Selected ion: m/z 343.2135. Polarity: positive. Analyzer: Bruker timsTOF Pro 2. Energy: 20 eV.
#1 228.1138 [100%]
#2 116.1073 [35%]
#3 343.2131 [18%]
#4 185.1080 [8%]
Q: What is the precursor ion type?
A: [M+H]+
Q: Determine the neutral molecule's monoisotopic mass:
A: 342.2056
Q: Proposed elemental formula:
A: C19H26N4O2
Q: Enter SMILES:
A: Cc1cc(C)n(-c2ccccc2CNC(=O)N2CCCC(CO)C2)n1
